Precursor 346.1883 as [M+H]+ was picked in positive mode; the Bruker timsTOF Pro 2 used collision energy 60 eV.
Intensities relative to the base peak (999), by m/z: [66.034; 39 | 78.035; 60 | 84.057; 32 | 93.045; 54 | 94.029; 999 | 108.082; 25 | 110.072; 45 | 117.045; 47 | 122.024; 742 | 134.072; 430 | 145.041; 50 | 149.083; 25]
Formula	C17H23N5O3
Groups	amide, methoxy, pyridine, pyrrolidine
Name	4-[(2S,4R)-4-methoxy-2-(3-methyl-1H-1,2,4-triazol-5-yl)pyrrolidine-1-carbonyl]-2-(propan-2-yloxy)pyridine
Smiles	COC1CC(c2nc(C)n[nH]2)N(C(=O)c2ccnc(OC(C)C)c2)C1
